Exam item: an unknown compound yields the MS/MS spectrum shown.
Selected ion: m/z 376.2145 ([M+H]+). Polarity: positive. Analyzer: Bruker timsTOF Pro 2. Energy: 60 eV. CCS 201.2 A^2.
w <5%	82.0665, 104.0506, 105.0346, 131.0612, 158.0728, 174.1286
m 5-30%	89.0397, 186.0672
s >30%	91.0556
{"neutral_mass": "375.2059", "formula": "C22H25N5O", "smiles": "O=C(NC1CCN(Cc2ccccc2)CC1)c1ccc(Cn2cncn2)cc1"}
